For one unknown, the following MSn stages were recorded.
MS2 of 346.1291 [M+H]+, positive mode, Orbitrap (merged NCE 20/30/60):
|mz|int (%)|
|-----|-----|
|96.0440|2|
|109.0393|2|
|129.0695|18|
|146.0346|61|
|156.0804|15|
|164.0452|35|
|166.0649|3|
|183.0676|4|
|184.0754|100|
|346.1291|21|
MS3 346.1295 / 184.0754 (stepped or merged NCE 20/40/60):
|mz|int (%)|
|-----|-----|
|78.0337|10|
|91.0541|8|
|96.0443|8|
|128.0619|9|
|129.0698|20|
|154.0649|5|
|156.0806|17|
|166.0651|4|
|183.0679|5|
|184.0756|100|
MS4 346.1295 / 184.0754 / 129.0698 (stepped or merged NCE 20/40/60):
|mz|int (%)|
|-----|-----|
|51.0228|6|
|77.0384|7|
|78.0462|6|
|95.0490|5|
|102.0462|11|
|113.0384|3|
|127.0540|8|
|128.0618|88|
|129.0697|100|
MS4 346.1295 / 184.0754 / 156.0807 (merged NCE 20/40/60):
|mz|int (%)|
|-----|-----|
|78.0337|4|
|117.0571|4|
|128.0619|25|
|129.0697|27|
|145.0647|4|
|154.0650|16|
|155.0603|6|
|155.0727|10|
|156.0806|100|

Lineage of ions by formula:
C19H16N5O2+, minus C7H6N4O gives C12H10NO+, minus C2HNO gives C10H9+
C19H16N5O2+, minus C7H6N4O gives C12H10NO+, minus CO gives C11H10N+
Question: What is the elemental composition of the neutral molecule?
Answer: C19H15N5O2
Question: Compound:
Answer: N-[(2-PHENOXYPYRIDIN-3-YL)METHYL]PYRAZOLO[1,5-A]PYRIMIDINE-3-CARBOXAMIDE
Question: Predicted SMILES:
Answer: O=C(NCc1cccnc1Oc1ccccc1)c1cnn2cccnc12
